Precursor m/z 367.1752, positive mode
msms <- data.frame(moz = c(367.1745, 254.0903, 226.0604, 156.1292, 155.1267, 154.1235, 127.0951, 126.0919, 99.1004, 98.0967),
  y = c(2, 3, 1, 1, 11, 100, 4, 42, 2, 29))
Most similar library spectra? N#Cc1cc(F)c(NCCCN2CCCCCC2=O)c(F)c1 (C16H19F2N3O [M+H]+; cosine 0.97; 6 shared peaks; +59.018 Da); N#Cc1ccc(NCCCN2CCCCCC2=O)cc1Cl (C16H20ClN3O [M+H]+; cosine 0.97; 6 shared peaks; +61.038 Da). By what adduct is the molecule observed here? [M+H]+. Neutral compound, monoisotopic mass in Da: 366.1667. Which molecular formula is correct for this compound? C18H21F3N4O. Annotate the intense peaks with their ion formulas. 154.1235 C9H16NO+, 126.0919 C7H12NO+, 98.0967 C6H12N+. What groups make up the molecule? lactam; benzene ring; pyrimidine; trifluoromethyl. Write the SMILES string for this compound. n1c(C(F)(F)F)nc2ccccc2c1NCCCN1CCCCCC1=O. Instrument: Bruker timsTOF Pro 2. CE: 40 eV. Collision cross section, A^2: 184.0.
